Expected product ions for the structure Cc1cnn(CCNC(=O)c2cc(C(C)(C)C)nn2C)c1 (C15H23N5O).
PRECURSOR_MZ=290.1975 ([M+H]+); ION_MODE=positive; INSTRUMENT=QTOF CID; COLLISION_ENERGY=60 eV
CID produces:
strong (>30%): 109.0403 121.0767 122.0841 165.1026
medium (5-30%): 80.0502 81.0453 93.0579 94.0657 107.0608 150.0794 152.0827
weak (<5%): 135.0927
